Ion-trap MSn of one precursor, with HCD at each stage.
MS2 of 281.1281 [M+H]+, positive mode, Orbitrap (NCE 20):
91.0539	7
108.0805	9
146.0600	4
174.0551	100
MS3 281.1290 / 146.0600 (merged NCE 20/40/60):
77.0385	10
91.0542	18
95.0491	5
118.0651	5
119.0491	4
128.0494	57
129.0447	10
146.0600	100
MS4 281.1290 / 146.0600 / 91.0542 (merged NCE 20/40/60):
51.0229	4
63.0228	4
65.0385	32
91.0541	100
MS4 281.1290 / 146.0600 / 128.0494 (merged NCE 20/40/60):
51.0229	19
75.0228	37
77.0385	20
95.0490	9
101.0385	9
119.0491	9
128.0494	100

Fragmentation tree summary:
C17H17N2O2+, minus C8H9NO gives C9H8NO+, minus C2HNO gives C7H7+
C17H17N2O2+, minus C8H9NO gives C9H8NO+, minus H2O gives C9H6N+
Q: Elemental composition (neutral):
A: C17H16N2O2
Q: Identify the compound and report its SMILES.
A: O=C(O)C(NCc1ccccc1)c1c[nH]c2ccccc12
